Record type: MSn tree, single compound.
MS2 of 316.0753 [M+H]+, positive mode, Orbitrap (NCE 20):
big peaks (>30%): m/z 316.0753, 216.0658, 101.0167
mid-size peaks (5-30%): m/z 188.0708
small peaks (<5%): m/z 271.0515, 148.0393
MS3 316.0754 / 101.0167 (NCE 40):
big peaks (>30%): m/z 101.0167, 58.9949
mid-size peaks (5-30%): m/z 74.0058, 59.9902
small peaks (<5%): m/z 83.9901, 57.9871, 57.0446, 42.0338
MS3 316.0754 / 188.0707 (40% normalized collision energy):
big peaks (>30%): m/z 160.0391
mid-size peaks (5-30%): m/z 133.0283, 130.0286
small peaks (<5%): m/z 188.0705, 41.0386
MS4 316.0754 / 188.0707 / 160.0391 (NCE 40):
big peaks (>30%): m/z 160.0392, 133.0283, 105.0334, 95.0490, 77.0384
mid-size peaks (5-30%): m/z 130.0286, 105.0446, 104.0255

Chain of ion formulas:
C15H14N3O3S+, minus C12H9NO3 gives C3H5N2S+
C15H14N3O3S+, minus C4H4N2OS gives C11H10NO2+, minus C2H4 gives C9H6NO2+
Formula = C15H13N3O3S
Smiles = O=C(CCCN1C(=O)c2ccccc2C1=O)Nc1nccs1
